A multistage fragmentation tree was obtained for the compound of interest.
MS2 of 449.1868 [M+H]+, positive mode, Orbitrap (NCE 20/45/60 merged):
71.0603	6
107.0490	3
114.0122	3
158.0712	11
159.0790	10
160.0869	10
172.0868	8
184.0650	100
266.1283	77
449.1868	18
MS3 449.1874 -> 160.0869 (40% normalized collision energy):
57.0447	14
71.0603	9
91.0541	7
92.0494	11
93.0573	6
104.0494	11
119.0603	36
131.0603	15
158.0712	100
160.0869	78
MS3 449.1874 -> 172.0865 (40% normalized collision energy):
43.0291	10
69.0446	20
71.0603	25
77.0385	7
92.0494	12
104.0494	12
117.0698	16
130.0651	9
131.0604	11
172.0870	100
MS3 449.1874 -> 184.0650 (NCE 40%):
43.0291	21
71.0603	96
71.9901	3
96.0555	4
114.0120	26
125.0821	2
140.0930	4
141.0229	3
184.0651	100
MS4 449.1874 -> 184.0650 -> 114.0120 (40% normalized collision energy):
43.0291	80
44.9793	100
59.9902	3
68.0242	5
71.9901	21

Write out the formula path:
C22H25N8OS+ -(C13H15N5OS)-> C9H10N3+
C22H25N8OS+ -(C12H15N5OS)-> C10H10N3+
C22H25N8OS+ -(C16H15N3O)-> C6H10N5S+
formula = C22H24N8OS
smiles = CN(C)c1nc(N)nc(CSc2nnc(CCc3ccccc3O)n2-c2ccccc2)n1
